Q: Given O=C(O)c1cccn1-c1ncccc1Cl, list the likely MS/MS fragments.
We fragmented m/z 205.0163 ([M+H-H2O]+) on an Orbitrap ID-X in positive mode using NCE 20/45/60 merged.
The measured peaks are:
High at m/z 150.0104 / 205.0163 [C10H6ClN2O+].
Mid at m/z 76.0179 [C5H2N+] / 96.0442 [C5H6NO+] / 111.9948 [C5H3ClN+] / 115.0415 / 122.9995 / 130.0053 / 142.0525 [C9H6N2+] / 177.0216 [C9H6ClN2+].
Low at m/z 65.0383 / 80.0493 [C5H6N+] / 92.0494 / 114.0337 / 170.0475 [C10H6N2O+].
